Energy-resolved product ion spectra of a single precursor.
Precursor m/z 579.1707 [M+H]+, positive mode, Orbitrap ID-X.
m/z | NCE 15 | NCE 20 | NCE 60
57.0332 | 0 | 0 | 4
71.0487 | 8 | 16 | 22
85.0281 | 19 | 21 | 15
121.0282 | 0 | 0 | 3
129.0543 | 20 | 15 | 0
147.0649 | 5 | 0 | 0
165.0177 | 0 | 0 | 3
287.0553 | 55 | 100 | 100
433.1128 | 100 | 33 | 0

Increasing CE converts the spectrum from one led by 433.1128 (C21H21O10+) to one led by 287.0553 (C15H11O6+).
Formula: C27H30O14
Class: Phenylpropanoids and polyketides > Flavonoids > Flavonoid glycosides
Smiles: O(c1cc(O)c2c(=O)c(OC3OC(C)C(O)C(O)C3O)c(-c3ccc(O)cc3)oc2c1)C1OC(C)C(O)C(O)C1O
Name: Kaempferitrin
